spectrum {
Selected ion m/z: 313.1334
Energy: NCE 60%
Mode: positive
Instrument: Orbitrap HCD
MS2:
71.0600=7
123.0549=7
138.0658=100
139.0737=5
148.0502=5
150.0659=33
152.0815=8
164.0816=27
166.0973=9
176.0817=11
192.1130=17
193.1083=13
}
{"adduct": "[M+H]+", "formula": "C13H20N4O3S", "smiles": "c1(OC)cc(N2CCC(NS(=O)(=O)C3CC3)CC2)ncn1"}
